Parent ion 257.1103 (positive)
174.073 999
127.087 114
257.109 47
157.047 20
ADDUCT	[M+H]+
CANDIDATE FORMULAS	C14H18ClFO (0.0 ppm), C12H14F2N2O2 (+2.7 ppm), C11H19ClF2O2 (-4.5 ppm), C12H17FN2OS (-6.0 ppm), C8H21N2O3PS (+7.7 ppm); 17 CHNOPSFCl formulas within 10 ppm
FORMULA	C12H14F2N2O2
NAME	1-[2-(2,4-difluorophenoxy)ethyl]-3-(prop-2-en-1-yl)urea
SMILES	C=CCNC(=O)NCCOc1ccc(F)cc1F
INSTRUMENT	Bruker timsTOF Pro 2
COLLISION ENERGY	20 eV
CCS	154.3
